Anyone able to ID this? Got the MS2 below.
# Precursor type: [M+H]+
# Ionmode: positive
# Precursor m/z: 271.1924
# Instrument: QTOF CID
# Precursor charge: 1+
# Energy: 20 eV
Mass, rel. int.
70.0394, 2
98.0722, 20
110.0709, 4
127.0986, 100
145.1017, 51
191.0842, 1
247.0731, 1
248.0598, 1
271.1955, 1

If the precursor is [M+H]+, then M = 271.1924 - 1.0073 = 270.1851 Da.
A 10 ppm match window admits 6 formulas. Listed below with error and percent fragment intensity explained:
C13H23FN4O -1.7 ppm, 70%
C16H22N4 +2.5 ppm, 98%
C13H26N4S -10.0 ppm, 70%
Most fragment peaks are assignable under C16H22N4, so it is kept (+2.5 ppm, RDBE 8).
Peak-by-peak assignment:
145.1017 C11H13+, loss of C5H10N4
127.0986 C5H11N4+, loss of C11H12
110.0709 C5H8N3+, loss of C11H15N
98.0722 C4H8N3+, loss of C12H15N
With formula C16H22N4, the structure that explains the spectrum is CCn1cnnc1CNC1c2cc(C)ccc2CC1C.
